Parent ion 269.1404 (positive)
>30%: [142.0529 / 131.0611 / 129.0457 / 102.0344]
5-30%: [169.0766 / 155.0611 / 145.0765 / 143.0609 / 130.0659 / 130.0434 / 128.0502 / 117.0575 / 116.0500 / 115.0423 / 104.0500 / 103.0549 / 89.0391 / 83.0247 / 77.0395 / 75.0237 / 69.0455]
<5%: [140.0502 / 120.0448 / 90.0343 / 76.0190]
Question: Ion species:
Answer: [M+H]+
Question: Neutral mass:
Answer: 268.1324
Question: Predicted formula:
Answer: C15H16N4O
Question: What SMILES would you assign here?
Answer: Cc1noc(C2CCCN(c3ccc(C#N)cc3)C2)n1
Question: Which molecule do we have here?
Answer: 4-[3-(3-methyl-1,2,4-oxadiazol-5-yl)piperidin-1-yl]benzonitrile
Question: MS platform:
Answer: Bruker timsTOF Pro 2
Question: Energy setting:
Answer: 60 eV
Question: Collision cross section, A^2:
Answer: 172.6
